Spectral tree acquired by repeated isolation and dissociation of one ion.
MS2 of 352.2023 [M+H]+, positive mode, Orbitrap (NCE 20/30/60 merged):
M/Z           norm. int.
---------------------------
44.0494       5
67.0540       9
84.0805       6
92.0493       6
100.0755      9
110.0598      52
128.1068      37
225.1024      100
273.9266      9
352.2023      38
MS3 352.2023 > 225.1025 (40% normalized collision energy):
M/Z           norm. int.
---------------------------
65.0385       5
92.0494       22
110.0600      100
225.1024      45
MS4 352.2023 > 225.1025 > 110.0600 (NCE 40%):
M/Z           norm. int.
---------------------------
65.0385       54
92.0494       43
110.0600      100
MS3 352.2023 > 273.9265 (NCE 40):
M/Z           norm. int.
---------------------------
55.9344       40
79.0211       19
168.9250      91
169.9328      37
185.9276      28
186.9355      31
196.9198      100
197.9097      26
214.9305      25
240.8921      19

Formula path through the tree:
C21H26N3O2+ -(C7H13NO)-> C14H13N2O+ -(C8H5N)-> C6H8NO+
Based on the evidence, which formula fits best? C21H25N3O2
Enter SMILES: Cc1ccc(Cc2ccccn2)cc1NC(=O)N1CCOC2(CCC2)C1
